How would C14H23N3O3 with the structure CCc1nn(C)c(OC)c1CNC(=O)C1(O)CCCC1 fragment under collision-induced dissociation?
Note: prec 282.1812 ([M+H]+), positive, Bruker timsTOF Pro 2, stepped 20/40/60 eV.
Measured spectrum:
s [> 30 %]: [153.1026 [C8H13N2O+],282.1814 [C14H24N3O3+]]
m [5–30 %]: [123.0556 [C6H7N2O+],137.0715 [C7H9N2O+],138.0790 [C7H10N2O+],141.1025 [C7H13N2O+]]
w [≤ 5 %]: [125.0714 [C6H9N2O+],196.1082 [C9H14N3O2+]]
